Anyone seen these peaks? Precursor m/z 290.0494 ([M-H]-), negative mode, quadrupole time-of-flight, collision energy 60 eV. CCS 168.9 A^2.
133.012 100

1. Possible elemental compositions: C14H13NO4S (+0.5 ppm), C9H16F3NO2S2 (-2.7 ppm), C12H16ClFNO2P (-8.4 ppm); 47 CHNOPSFCl formulas within 10 ppm
2. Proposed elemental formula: C14H13NO4S
3. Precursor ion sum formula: C14H12NO4S-
4. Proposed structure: O=C(O)C1COCCN1C(=O)c1ccc2sccc2c1
